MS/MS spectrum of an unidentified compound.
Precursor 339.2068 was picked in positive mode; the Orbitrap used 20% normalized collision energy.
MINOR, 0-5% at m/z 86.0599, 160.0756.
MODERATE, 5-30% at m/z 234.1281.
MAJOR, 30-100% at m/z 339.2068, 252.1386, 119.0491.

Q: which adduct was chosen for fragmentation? [M+H]+
Provide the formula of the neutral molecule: C21H26N2O2
Give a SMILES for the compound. CC(C)c1ccccc1NC(=O)c1ccc(CN2CCOCC2)cc1
